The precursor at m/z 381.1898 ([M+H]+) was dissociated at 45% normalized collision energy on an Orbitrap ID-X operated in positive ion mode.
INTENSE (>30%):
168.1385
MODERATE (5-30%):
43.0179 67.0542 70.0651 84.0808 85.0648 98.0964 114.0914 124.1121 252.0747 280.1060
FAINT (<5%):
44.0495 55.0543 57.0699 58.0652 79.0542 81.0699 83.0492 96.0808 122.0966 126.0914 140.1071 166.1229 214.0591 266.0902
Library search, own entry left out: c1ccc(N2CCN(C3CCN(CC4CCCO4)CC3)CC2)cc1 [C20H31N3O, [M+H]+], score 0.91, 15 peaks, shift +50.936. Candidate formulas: C19H23F3N4O (+0.3 ppm), C15H25N8O2P (-3.4 ppm), C24H28O2S (+4.0 ppm); 36 CHNOPSFCl formulas within 5 ppm. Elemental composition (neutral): C19H23F3N4O. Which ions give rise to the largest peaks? 168.1385 C10H18NO+, 124.1121 C8H14N+, 84.0808 C5H10N+. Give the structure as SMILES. FC(F)(F)c1nc(NC2CCN(CC3CCCO3)CC2)c2ccccc2n1.
